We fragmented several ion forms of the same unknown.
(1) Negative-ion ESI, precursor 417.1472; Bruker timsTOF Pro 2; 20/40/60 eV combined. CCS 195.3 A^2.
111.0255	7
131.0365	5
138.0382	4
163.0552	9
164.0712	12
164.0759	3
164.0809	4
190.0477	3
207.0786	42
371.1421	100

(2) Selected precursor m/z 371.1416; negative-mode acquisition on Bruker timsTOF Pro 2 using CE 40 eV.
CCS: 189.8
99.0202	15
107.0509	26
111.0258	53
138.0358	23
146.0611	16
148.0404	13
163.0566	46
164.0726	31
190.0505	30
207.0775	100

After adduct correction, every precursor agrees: 372.1490 from 417.1472 as [M+HCOO]-, 372.1489 from 371.1416 as [M-H]-.
{"formula": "C20H21FN2O4", "fragments": "from the [M-H]- precursor, 207.0775 C10H11N2O3-; 190.0505 C10H8NO3-; 163.0566 C10H8FO-; 138.0358 C7H5FNO-; 111.0258 C6H4FO-", "smiles": "COc1cccc(C(=O)NCC(=O)NC2CCCOc3c(F)cccc32)c1"}
